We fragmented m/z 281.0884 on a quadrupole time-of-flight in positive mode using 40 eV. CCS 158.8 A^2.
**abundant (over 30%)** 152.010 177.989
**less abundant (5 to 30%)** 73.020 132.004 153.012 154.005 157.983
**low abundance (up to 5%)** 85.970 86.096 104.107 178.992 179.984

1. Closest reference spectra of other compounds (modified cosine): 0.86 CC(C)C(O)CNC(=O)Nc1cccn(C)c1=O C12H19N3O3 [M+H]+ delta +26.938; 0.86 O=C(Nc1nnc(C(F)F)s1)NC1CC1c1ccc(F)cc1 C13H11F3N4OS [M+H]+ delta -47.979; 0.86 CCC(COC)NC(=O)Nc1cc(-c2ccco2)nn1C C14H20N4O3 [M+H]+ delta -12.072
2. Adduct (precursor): [M+H]+
3. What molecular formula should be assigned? C9H14F2N4O2S
4. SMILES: CC(C)C(O)CNC(=O)Nc1nnc(C(F)F)s1
5. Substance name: 1-[5-(difluoromethyl)-1,3,4-thiadiazol-2-yl]-3-(2-hydroxy-3-methylbutyl)urea
